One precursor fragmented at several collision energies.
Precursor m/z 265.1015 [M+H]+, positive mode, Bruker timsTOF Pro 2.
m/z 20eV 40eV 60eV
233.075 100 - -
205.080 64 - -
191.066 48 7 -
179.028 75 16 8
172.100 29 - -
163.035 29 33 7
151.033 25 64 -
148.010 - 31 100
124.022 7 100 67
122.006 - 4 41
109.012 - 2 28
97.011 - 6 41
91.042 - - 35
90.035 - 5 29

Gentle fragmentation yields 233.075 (C12H13N2OS+) as the main ion, while stronger fragmentation makes 148.010 (C7H4N2S+) the main ion.
fragments	233.075 C12H13N2OS+, 205.080 C11H13N2S+, 191.066 C10H11N2S+, 179.028 C8H7N2OS+, 163.035 C8H7N2S+, 151.033 C7H7N2S+, 148.010 C7H4N2S+, 124.022 C6H6NS+
formula	C13H16N2O2S
smiles	CCc1cc(C#N)c(NC(=O)C(OC)C2CC2)s1
